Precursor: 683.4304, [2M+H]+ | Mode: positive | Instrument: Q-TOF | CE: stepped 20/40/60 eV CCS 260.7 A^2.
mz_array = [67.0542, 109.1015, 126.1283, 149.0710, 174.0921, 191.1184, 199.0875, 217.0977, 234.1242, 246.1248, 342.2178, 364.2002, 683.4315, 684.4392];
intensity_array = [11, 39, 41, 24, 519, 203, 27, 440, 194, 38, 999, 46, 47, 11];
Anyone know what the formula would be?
C20H27N3O2
Main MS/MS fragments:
342.2178 C20H28N3O2+; 217.0977 C12H13N2O2+; 174.0921 C11H12NO+
Give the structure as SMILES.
C(=O)(NCCC1=CCCCC1)NCc1cccc(NC(=O)C2CC2)c1
